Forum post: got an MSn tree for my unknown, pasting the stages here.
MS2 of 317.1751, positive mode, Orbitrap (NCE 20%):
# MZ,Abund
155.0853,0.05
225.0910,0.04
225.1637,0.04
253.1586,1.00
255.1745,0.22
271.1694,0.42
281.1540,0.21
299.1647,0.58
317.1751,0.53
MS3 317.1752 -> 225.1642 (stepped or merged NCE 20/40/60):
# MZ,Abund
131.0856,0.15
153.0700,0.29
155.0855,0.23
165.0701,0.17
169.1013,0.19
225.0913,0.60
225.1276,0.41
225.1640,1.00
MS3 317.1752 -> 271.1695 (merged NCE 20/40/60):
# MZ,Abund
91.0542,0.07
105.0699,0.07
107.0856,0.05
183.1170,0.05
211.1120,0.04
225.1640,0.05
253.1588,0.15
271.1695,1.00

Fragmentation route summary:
C19H25O4+ -(C2H4O4)-> C17H21+
C19H25O4+ -(CH2O2)-> C18H23O2+
ADDUCT	[M+H]+
FORMULA	C19H24O4
CLASS	Organic acids and derivatives > Carboxylic acids and derivatives > Dicarboxylic acids and derivatives
SMILES	C=CC1(C)C=C2C(=O)OC(=O)C3=C(CCCC3(C)C)C2(O)CC1
